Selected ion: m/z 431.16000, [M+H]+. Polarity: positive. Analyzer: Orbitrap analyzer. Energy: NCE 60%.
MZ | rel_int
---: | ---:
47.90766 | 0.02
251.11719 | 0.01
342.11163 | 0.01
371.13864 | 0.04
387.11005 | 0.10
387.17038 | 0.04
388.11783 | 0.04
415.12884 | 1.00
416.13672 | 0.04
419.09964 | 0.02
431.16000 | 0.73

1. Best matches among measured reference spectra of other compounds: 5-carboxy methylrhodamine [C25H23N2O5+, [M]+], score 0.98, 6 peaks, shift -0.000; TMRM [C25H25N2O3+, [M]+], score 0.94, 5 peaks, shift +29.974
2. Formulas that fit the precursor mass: C25H22N2O5 (-0.3 ppm), C15H20F2N8O5 (+0.6 ppm), C24H28FO2PS (-1.0 ppm), C15H23FN8O4S (-4.6 ppm); 104 CHNOPSFCl formulas within 5 ppm
3. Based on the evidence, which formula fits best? C25H22N2O5
4. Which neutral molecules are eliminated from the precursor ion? CO2 (carbon dioxide) to 387.17038
5. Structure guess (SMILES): CN(C)c1ccc2c(c1)Oc1cc(N(C)C)ccc1C21OC(=O)c2cc(C(=O)O)ccc21
